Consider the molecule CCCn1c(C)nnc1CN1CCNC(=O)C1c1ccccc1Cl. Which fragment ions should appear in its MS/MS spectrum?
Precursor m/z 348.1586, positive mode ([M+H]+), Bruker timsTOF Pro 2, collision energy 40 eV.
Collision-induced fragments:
195.0690 999
166.0424 219
223.0638 139
118.0656 123
126.1027 71
105.0702 44
139.0319 42
125.0156 29
84.0554 26
130.0654 25
131.0733 24
159.0929 22
138.1031 22
160.0070 21
